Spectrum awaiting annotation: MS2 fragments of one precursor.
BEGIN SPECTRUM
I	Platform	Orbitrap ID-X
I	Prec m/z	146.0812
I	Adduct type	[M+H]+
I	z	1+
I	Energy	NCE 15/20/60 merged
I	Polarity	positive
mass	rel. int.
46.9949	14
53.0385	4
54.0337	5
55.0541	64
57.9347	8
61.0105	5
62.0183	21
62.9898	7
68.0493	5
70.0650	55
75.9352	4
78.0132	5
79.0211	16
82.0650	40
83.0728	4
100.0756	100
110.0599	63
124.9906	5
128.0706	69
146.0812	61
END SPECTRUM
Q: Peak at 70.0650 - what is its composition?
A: C4H8N+
Q: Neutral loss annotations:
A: H2O (water) to 128.0706; H4O2 (two waters) to 110.0599; CH2O2 (formic acid (or H2O + CO)) to 100.0756
Q: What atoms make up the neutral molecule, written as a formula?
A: C6H11NO3
Q: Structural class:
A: Organic acids and derivatives > Carboxylic acids and derivatives > Amino acids, peptides, and analogues
Q: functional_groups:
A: carboxylic acid, piperidine
Q: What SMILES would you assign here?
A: O=C(O)C1CCCCN1O
